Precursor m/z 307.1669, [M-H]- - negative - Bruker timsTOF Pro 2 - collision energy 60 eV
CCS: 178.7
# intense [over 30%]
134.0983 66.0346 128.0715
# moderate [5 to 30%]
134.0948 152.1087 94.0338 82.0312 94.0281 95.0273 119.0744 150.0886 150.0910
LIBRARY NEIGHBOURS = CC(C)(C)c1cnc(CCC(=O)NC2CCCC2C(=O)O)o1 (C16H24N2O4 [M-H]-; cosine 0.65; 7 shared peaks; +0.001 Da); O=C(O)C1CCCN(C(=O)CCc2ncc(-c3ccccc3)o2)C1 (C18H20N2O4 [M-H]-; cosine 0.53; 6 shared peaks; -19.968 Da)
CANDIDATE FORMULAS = C9H24N8O2S (-0.4 ppm), C16H24N2O4 (+1.8 ppm), C11H25ClN6O2 (+4.6 ppm), C17H25FN2S (+6.3 ppm); 23 CHNOPSFCl formulas within 10 ppm
FORMULA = C16H24N2O4
FRAGMENTS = 134.0983 C9H12N-; 128.0715 C6H10NO2-; 66.0346 C4H4N-
SMILES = CC1CN(C(=O)CCc2ncc(C(C)(C)C)o2)CC1C(=O)O
